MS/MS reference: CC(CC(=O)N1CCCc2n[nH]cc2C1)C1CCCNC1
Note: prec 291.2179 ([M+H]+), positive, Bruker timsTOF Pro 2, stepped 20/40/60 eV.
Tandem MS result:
[291.218,1.00][C16H27N4O+] [154.124,0.36][C9H16NO+] [138.104,0.27][C7H12N3+] [121.077,0.16][C7H9N2+] [110.097,0.67][C7H12N+] [109.077,0.02][C6H9N2+] [95.062,0.07][C5H7N2+] [94.066,0.02][C6H8N+] [82.066,0.02][C5H8N+]
Collision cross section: 170.1
